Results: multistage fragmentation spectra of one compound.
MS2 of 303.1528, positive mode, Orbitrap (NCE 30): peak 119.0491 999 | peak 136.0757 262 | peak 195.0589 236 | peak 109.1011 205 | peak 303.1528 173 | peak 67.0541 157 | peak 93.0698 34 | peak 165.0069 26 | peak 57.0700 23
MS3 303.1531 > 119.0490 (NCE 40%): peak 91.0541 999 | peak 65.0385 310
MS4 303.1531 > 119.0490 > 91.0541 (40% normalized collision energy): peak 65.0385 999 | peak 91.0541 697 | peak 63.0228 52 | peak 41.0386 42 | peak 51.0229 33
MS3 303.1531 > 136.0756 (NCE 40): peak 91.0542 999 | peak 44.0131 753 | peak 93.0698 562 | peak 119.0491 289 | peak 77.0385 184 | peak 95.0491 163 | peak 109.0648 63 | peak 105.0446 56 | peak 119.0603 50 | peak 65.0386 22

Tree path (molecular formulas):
C17H23N2OS+ -(C9H16N2S)-> C8H7O+ -(CO)-> C7H7+
C17H23N2OS+ -(C9H13NS)-> C8H10NO+
Q: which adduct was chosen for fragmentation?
[M+H]+
Assigned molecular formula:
C17H22N2OS
Q: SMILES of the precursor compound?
Cc1ccccc1C(=O)NC(=S)NCCC1=CCCCC1
Name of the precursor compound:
N-({[2-(1-cyclohexen-1-yl)ethyl]amino}carbonothioyl)-2-methylbenzamide
